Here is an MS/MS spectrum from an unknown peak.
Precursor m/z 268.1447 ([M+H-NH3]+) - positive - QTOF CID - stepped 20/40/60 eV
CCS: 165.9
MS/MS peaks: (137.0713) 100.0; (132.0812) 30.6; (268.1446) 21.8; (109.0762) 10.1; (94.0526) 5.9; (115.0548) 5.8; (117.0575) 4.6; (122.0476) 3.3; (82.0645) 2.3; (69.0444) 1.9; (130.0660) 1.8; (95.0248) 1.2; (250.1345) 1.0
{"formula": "C16H20N4O", "smiles": "CC(C)c1nc(C(=O)NC2Cc3ccccc3C2N)c[nH]1"}
